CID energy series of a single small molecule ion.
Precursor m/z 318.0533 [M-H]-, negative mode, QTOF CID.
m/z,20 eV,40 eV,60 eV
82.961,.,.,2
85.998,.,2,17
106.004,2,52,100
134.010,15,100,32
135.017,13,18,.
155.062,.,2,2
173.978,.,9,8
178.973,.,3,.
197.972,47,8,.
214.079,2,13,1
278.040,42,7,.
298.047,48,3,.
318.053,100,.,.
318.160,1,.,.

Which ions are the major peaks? 298.047 C12H10F2N3O2S-; 278.040 C12H9FN3O2S-; 197.972 C4HF3N2O2S-; 135.017 C4H2F3N2-
Candidate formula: C12H12F3N3O2S
Elucidated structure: Cc1ccc(C)c(NS(=O)(=O)c2c[nH]nc2C(F)(F)F)c1
Identify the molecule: N-(2,5-dimethylphenyl)-3-(trifluoromethyl)-1H-pyrazole-4-sulfonamide
